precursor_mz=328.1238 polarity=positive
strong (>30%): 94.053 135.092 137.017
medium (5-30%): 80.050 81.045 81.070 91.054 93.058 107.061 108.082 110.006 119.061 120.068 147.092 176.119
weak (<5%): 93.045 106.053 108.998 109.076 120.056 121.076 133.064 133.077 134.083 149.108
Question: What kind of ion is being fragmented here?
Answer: [M+H]+
Question: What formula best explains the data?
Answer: C16H17N5OS
Question: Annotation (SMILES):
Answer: c1csc(-c2noc(CN3CCc4c(ncn4C4CC4)C3)n2)c1
Question: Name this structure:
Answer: 5-({1-cyclopropyl-1H,4H,5H,6H,7H-imidazo[4,5-c]pyridin-5-yl}methyl)-3-(thiophen-2-yl)-1,2,4-oxadiazole
Question: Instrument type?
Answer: Bruker timsTOF Pro 2
Question: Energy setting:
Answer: 60 eV
Question: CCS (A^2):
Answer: 166.6
